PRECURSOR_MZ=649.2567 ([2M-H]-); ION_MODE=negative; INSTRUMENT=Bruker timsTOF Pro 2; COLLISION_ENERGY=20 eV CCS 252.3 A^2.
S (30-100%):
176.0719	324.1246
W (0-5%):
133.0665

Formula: C19H19NO4
Smiles: O=C(NCC(C(=O)O)c1ccccc1)C1COc2ccccc2C1
